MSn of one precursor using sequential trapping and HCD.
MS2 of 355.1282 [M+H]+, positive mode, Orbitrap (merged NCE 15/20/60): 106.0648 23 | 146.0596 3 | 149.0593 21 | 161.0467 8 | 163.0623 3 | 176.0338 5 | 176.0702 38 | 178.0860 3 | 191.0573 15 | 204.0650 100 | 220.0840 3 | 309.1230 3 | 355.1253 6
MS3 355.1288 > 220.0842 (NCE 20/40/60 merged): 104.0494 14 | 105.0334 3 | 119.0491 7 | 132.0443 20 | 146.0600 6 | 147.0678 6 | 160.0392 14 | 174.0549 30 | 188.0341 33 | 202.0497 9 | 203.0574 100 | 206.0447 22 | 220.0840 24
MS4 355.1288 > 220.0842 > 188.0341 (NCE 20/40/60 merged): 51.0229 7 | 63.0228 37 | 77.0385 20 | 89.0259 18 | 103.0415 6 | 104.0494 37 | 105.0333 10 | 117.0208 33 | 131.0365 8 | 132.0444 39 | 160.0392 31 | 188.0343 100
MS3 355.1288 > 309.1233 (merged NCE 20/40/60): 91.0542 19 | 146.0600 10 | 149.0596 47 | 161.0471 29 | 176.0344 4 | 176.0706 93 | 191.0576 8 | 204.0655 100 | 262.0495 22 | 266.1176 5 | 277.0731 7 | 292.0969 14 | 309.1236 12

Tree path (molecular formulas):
C19H19N2O5+ -(C8H7O2)-> C11H12N2O3+ -(CH6N)-> C10H6NO3+
C19H19N2O5+ -(CH2O2)-> C18H17N2O3+
- Give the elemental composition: C19H18N2O5
- Suggested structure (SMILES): COc1ccc(OC)c2[nH]c(C(=O)NC(C(=O)O)c3ccccc3)cc12
